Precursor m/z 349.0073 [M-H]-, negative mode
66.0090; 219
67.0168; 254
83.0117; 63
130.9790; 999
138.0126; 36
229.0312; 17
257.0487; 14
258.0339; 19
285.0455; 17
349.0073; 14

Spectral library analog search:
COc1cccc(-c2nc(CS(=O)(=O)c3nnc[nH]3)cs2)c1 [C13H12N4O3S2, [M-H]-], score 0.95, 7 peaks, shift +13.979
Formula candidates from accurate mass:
C13H10N4O4S2 (+0.7 ppm), C10H11N2O10P (-1.6 ppm), C21H3F5 (-2.6 ppm), C16H12FO4PS (-9.2 ppm), C10H20ClO5PS2 (-9.3 ppm); 144 CHNOPSFCl formulas within 10 ppm
State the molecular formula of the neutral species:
C13H10N4O4S2
Major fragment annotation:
66.0090 C2N3-
Loss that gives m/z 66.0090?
C11H9NO4S2
Present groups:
sulfone; benzene ring; thiazole
Predicted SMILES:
O=S(=O)(Cc1csc(-c2ccc3c(c2)OCO3)n1)c1nnc[nH]1
Instrument:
Bruker timsTOF Pro 2
CE:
40 eV
Collision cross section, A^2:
192.0
